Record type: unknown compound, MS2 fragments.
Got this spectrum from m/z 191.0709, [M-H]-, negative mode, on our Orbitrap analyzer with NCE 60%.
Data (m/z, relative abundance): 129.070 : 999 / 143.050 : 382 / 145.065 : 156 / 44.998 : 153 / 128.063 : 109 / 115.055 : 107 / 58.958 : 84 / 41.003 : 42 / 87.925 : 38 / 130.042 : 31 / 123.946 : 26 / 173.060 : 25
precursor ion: C11H11O3-
neutral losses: CH2O2 (formic acid (or H2O + CO)) to 145.065
formula: C11H12O3
rdbe: 6
smiles: c12ccccc1CC(O)(C(=O)O)CC2
